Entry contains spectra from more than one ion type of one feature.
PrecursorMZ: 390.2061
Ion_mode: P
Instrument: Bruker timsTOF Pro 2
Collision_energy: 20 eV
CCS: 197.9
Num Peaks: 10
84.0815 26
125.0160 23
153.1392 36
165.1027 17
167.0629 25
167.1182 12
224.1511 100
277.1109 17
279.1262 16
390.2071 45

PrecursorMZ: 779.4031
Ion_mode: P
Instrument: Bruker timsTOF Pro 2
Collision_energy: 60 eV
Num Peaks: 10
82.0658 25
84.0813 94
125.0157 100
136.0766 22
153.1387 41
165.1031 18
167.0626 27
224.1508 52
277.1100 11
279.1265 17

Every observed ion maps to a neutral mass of 389.1988 from 390.2061 as [M+H]+, 389.1979 from 779.4031 as [2M+H]+.
Q: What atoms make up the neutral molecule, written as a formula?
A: C20H28ClN5O
Q: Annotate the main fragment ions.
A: from the [2M+H]+ precursor, 224.1508 C10H18N5O+, 167.0626 C10H12Cl+, 125.0157 C7H6Cl+, 84.0813 C5H10N+, 82.0658 C5H8N+
Q: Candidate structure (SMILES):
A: Cc1c(C(=O)N(C)C(c2ccccc2Cl)C(C)C)nnn1C1CCNCC1
